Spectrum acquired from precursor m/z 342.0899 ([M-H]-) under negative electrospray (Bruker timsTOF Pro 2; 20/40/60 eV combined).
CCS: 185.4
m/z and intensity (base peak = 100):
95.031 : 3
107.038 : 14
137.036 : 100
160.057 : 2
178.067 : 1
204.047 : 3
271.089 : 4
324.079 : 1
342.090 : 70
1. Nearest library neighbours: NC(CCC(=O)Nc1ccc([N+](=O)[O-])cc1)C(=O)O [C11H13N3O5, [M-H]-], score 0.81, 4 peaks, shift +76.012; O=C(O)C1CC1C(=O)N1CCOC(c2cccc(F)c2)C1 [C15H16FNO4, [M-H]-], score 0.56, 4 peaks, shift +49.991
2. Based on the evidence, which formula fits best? C17H14FN3O4
3. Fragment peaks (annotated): 271.089 C15H12FN2O2-; 204.047 C11H7FNO2-; 137.036 C6H5N2O2-
4. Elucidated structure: c1ccc(C2(NC(=O)C(=O)Nc3cccc([N+](=O)[O-])c3)CC2)cc1F
